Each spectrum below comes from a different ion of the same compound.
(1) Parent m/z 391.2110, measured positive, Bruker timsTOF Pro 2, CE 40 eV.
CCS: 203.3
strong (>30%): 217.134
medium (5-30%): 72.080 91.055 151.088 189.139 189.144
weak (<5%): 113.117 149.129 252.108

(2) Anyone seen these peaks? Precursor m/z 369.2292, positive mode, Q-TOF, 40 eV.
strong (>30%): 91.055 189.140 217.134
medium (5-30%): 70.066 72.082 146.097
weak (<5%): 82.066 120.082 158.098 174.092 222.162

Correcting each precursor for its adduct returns 368.2218 from 391.2110 as [M+Na]+; 368.2219 from 369.2292 as [M+H]+.
1. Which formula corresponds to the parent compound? C21H28N4O2
2. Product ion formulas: from the [M+H]+ precursor, 217.134 C13H17N2O+; 189.140 C12H17N2+; 91.055 C7H7+; 72.082 C4H10N+; 70.066 C4H8N+
3. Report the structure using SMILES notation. CN(Cc1noc(C2CCCCC2)n1)C1CCN(Cc2ccccc2)C1=O
4. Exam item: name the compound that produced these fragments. 1-benzyl-3-{[(5-cyclohexyl-1,2,4-oxadiazol-3-yl)methyl](methyl)amino}pyrrolidin-2-one
